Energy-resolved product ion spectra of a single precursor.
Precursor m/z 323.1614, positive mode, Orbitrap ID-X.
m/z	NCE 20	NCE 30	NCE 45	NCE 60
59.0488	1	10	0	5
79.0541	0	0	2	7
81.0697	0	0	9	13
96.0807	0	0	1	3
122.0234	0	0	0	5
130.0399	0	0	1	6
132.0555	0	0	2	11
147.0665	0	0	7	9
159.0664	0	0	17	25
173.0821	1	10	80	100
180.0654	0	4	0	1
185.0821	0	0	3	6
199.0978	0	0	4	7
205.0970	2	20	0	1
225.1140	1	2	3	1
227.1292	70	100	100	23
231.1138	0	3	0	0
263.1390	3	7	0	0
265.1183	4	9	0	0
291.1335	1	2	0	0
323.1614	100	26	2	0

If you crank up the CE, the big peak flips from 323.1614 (C17H19N6O+) to 173.0821 (C9H9N4+).
1. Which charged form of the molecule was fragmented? [M+H]+
2. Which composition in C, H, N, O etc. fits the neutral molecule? C17H18N6O
3. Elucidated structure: c1cnc(OCC2CCCN(c3ncnc4ncccc34)C2)nc1
